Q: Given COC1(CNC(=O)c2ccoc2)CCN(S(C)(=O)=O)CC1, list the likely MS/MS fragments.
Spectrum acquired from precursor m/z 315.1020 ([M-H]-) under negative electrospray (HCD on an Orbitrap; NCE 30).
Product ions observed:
63.962/8.2 O2S-
78.985/100.0 CH3O2S-
93.996/38.0 CH4NO2S-
110.024/10.6 C5H4NO2-
169.032/9.0
172.043/5.9 C7H10NO2S-
179.034/7.7
205.097/9.0 C11H13N2O2-
237.123/5.3 C12H17N2O3-
283.075/36.1 C12H15N2O4S-
315.101/19.4 C13H19N2O5S-
